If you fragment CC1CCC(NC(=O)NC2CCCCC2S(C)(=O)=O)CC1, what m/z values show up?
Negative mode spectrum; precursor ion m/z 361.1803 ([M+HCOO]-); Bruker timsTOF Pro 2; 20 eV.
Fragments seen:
+++ (> 30 %): 155.118, 361.180
++ (5–30 %): 315.173, 159.049
